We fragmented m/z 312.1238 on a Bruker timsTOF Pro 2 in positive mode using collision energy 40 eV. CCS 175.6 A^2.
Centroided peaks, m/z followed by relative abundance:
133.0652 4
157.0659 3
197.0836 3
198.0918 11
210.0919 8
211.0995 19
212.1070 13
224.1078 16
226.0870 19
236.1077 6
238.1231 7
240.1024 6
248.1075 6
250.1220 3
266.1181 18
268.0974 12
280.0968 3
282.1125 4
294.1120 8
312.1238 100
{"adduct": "[M+H]+", "precursor_ion": "C18H18NO4+", "formula": "C18H17NO4", "smiles": "O=C(O)C1CCOC1c1cncc(-c2cccc3c2OCC3)c1"}
